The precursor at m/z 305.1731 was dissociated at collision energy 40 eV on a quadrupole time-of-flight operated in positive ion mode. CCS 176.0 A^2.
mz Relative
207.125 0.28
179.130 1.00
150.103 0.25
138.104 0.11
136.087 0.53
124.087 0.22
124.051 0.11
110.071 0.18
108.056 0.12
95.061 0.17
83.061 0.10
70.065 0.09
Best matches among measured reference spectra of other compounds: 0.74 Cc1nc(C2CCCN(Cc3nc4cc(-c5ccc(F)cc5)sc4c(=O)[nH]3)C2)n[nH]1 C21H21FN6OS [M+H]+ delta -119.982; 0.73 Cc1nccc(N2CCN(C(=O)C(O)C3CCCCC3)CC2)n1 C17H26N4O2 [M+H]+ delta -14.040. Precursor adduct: [M+H]+. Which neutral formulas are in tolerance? C19H25FS (-0.9 ppm), C13H25ClN4O2 (-2.6 ppm), C14H20N6O2 (+3.5 ppm), C18H24O4 (-5.4 ppm), C15H25FO5 (-9.1 ppm); 22 CHNOPSFCl formulas within 10 ppm. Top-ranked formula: C14H20N6O2. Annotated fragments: 207.125 C10H15N4O+; 179.130 C9H15N4+; 150.103 C8H12N3+; 136.087 C7H10N3+; 124.087 C6H10N3+; 110.071 C5H8N3+; 108.056 C5H6N3+; 95.061 C5H7N2+. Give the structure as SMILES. CCc1noc(C(C)N2CCN(c3cnn(C)c3)C(=O)C2)n1.
